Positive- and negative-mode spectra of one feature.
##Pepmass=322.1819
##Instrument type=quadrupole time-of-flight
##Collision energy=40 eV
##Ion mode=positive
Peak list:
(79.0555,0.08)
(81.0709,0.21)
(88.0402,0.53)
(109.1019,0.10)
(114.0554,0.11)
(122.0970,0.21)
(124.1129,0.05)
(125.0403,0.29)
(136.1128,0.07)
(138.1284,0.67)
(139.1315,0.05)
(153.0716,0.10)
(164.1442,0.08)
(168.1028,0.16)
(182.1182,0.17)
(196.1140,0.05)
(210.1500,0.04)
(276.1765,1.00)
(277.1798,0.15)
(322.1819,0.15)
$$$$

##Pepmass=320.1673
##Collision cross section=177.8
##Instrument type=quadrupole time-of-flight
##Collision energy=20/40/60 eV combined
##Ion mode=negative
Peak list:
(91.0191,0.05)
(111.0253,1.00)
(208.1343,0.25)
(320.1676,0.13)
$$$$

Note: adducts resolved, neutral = 321.1746 from 322.1819 as [M+H]+, 321.1746 from 320.1673 as [M-H]-.
{"formula": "C18H24FNO3", "fragments": "from the [M+H]+ precursor, 276.1765 C17H23FNO+; 138.1284 C9H16N+; 125.0403 C7H6FO+; 88.0402 C3H6NO2+; 81.0709 C6H9+", "name": "1-[3-(4-fluorophenoxy)propyl]-octahydro-1H-indole-2-carboxylic acid", "smiles": "O=C(O)C1CC2CCCCC2N1CCCOc1ccc(F)cc1"}
